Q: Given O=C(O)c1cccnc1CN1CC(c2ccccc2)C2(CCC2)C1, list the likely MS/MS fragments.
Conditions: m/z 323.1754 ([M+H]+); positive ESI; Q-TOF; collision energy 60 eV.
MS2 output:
# 5-30%
147.0561, 143.0859, 141.0700, 135.0559, 127.0552, 117.0705, 115.0547, 105.0709, 94.0648, 80.0498, 77.0385, 65.0391
# above 30% of base peak
136.0398, 129.0702, 128.0625, 120.0447, 108.0449, 92.0500, 91.0546
Ion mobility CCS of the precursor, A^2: 177.5
